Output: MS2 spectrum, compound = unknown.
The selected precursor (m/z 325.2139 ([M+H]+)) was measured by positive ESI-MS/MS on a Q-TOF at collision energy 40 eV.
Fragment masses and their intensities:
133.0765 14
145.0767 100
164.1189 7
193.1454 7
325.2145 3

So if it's [M+H]+, the molecule itself is 325.2139 - 1.0073 = 324.2066 Da.
Entry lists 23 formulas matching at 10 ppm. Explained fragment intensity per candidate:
C18H24N6 +1.2 ppm, 100%
C15H25FN6O -2.4 ppm, 100%
C15H28N6S -9.2 ppm, 100%
Parsimony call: C18H24N6 (+1.2 ppm, RDBE 10) beats C15H28N6S, which covers the fragments equally but needs more heteroatom kinds.
Fragment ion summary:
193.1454 C10H17N4+, loss of C8H8N2
164.1189 C9H14N3+, loss of C9H11N3
145.0767 C9H9N2+, loss of C9H16N4
133.0765 C8H9N2+, loss of C10H16N4
Q: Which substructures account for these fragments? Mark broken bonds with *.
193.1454 *CNC1CCc2nc(C(C)C)nn2C1
164.1189 *C1CCc2nc(C(C)C)nn2C1
145.0767 *Cc1nc2ccccc2n1C
133.0765 *c1nc2ccccc2n1C
Spectrum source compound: CC(C)c1nc2n(n1)CC(NCc1nc3ccccc3n1C)CC2, C18H24N6.
